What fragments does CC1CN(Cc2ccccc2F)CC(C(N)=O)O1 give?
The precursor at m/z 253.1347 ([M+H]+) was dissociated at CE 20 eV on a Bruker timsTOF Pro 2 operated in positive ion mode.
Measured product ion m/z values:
Mass:
100.0765 109.0454 143.0820 208.1138 253.1353
rel. int.:
9 100 4 34 78
ann:
[C5H10NO+] [C7H6F+] [C6H11N2O2+] [C12H15FNO+] [C13H18FN2O2+]
Ion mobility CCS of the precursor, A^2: 156.3
